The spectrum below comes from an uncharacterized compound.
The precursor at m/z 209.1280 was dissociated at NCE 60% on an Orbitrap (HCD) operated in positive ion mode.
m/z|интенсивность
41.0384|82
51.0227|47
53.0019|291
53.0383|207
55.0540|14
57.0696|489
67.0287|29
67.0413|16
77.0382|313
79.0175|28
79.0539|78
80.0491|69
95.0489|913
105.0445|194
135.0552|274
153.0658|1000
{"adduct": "[M+H]+", "fragments": "153.0658 C7H9N2O2+; 135.0552 C7H7N2O+; 105.0445 C6H5N2+; 57.0696 C4H9+; 41.0384 C3H5+", "neutral_losses": "C4H8 (butene) to 153.0658", "diagnostic_ions": "57.0696 = butyl cation", "formula": "C11H16N2O2", "name": "1-tert-butyl-5-cyclopropyl-1H-pyrazole-3-carboxylic acid", "smiles": "CC(C)(C)n1nc(C(=O)O)cc1C1CC1"}
